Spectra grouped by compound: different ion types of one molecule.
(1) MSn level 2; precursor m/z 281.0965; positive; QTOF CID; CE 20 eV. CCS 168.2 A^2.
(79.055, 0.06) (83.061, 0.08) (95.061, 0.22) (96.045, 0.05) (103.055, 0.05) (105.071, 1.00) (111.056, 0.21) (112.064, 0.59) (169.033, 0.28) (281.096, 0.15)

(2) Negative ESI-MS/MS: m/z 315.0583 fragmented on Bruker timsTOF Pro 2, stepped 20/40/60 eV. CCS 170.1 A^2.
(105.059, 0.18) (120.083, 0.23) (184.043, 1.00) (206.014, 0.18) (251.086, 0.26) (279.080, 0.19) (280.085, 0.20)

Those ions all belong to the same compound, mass 280.0892 from 281.0965 as [M+H]+, 280.0889 from 315.0583 as [M+Cl]-.
Formula: C13H16N2O3S
Fragments: from the [M+Cl]- precursor, 280.085 C13H16N2O3S-, 279.080 C13H15N2O3S-, 251.086 C12H15N2O2S-, 184.043 C8H10NO2S-
Smiles: CCc1cccc(S(=O)(=O)NCCc2cnoc2)c1
